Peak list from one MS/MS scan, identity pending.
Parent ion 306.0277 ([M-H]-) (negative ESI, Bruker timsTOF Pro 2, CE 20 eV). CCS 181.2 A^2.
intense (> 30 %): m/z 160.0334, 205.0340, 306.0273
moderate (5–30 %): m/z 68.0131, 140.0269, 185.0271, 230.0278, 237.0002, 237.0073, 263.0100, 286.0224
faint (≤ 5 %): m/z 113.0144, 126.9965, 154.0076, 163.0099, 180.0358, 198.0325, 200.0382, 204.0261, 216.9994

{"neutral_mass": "307.0351", "precursor_ion": "C9H7F3N5O2S-", "fragments": "286.0224 C9H6F2N5O2S-, 237.0073 C6H4F3N4OS-, 68.0131 C3H2NO-", "neutral_losses": "FH (hydrogen fluoride) to 286.0224", "formula": "C9H8F3N5O2S", "rdbe": "7", "groups": "amide; aniline nitrogen; trifluoromethyl", "smiles": "n1nc(NCC(=O)NCC(F)(F)F)sc1-c1ccon1", "name": "2-{[5-(1,2-oxazol-3-yl)-1,3,4-thiadiazol-2-yl]amino}-N-(2,2,2-trifluoroethyl)acetamide"}
